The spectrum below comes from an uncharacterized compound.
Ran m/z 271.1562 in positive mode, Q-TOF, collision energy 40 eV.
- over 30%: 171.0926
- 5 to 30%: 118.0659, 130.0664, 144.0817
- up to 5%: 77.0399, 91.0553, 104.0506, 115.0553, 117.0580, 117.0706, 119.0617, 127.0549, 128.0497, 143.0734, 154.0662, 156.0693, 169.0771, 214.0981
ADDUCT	[M+H]+
NEUTRAL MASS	270.1481
PRECURSOR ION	C15H19N4O+
FRAGMENTS	214.0981 C12H12N3O+, 171.0926 C11H11N2+, 156.0693 C10H8N2+
FORMULA	C15H18N4O
RDBE	9
GROUPS	urea; benzene ring; pyrazole
SMILES	O=C(NCCc1ccn(-c2ccccc2)n1)NC1CC1
NAME	3-cyclopropyl-1-[2-(1-phenyl-1H-pyrazol-3-yl)ethyl]urea
